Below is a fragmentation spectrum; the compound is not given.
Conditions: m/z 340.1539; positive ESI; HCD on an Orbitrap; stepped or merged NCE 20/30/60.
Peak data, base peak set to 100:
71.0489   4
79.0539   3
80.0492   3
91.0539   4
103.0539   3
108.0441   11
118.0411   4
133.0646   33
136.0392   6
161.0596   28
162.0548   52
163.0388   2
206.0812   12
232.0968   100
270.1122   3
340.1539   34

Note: [M+H]+ assumed; M = 340.1539 - 1.0073 = 339.1466 Da.
Candidates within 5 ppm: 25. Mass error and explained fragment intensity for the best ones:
C20H21NO4 -1.3 ppm, 100%
C14H22N5O3P +1.8 ppm, 100%
C13H18FN7O3 +3.3 ppm, 100%
Tied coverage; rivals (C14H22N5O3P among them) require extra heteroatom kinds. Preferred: C20H21NO4, -1.3 ppm, RDBE 11.
Can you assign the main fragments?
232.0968 C13H14NO3+, loss of C7H8O
206.0812 C11H12NO3+, loss of C9H10O
162.0548 C9H8NO2+, loss of C11H14O2
161.0596 C10H9O2+, loss of C10H13NO2
136.0392 C7H6NO2+, loss of C13H16O2
133.0646 C9H9O+, loss of C11H13NO3
108.0441 C6H6NO+, loss of C14H16O3
Suggested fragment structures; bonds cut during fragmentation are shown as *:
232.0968 *C1CC(=O)c2cc(NC(=O)CCC)ccc2O1
206.0812 *Oc1ccc(NC(=O)CCC)cc1C(*)=O
162.0548 *Nc1ccc2c(c1)C(=O)CC(*)O2
161.0596 *C(=O)CC(*)c1ccc(OC)cc1
So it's N(C(=O)CCC)c1ccc2c(c1)C(=O)CC(c1ccc(OC)cc1)O2, which fits C20H21NO4.
